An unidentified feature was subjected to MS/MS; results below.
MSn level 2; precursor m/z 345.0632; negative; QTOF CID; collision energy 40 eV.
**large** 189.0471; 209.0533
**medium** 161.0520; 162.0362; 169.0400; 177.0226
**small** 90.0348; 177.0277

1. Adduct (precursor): [M-H]-
2. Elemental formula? C16H12F2N4OS
3. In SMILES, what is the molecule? O=C(CCc1cccc(F)c1F)Nc1nnc(-c2ccccn2)s1
